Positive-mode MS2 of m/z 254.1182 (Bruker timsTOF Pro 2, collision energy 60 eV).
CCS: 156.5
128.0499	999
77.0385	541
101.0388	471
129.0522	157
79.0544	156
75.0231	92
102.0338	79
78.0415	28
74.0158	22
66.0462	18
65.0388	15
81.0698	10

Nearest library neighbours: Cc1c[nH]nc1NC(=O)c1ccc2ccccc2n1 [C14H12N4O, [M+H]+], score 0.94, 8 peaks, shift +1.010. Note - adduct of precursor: [M+H]+. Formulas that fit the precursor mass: C8H17ClFN5O (+1.4 ppm), C16H15NO2 (+2.5 ppm), C10H17F2NO4 (-6.5 ppm); 15 CHNOPSFCl formulas within 10 ppm. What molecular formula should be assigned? C16H15NO2. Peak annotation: 128.0499 C9H6N+; 79.0544 C6H7+; 77.0385 C6H5+. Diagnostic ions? 77.0385 = phenyl. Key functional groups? ester; benzene ring; pyridine. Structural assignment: O=C(OC1(C2CC2)CC1)c1nccc2ccccc12.
